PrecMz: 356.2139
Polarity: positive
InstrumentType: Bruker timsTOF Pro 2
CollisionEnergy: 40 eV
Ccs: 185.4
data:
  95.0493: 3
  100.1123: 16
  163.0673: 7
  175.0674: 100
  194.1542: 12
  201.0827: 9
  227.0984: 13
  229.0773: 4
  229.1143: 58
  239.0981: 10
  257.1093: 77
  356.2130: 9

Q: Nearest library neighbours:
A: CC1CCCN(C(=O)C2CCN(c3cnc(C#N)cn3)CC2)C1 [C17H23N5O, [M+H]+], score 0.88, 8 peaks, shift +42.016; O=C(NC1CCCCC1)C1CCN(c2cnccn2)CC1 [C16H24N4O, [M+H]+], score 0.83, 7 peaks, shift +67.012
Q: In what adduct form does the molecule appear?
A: [M+H]+
Q: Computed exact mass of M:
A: 355.2060
Q: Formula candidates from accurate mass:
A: C21H26FN3O (+1.8 ppm), C13H30FN5O3S (+3.6 ppm), C18H30FN3OS (-7.7 ppm), C15H31ClFN3O3 (+8.0 ppm), C20H34ClNS (-9.6 ppm); 33 CHNOPSFCl formulas within 10 ppm
Q: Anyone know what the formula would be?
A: C21H26FN3O
Q: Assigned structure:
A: CC1CCN(C(=O)C2CCN(c3nccc4ccc(F)cc34)CC2)CC1
